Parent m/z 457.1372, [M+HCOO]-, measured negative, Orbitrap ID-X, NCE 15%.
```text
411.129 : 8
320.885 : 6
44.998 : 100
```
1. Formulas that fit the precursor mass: C26H18F2N2O (+0.7 ppm), C20H28O5S2 (+2.9 ppm), C19H15F3N8 (+4.4 ppm); 98 CHNOPSFCl formulas within 5 ppm
2. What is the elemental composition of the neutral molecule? C26H18F2N2O
3. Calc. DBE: 18
4. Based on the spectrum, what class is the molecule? Benzenoids / Anthracenes
5. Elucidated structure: O=C1c2ccccc2C(Cc2ccnc(F)c2)(Cc2ccnc(F)c2)c2ccccc21
